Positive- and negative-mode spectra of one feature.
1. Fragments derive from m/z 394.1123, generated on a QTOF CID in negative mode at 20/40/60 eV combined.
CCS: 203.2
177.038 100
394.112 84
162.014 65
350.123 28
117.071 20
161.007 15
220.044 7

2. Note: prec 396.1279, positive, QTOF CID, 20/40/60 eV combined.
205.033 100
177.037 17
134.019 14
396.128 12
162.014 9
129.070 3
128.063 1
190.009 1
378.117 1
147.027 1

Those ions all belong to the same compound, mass 395.1196 from 394.1123 as [M-H]-, 395.1206 from 396.1279 as [M+H]+.
FORMULA	C22H21NO4S
FRAGMENTS	from the [M+H]+ precursor, 205.033 C11H9O2S+, 177.037 C10H9OS+, 162.014 C9H6OS+, 134.019 C8H6S+, 129.070 C10H9+
SMILES	COc1ccc2sc(C(=O)N3CC(C(=O)O)C(c4ccccc4)C3)c(C)c2c1
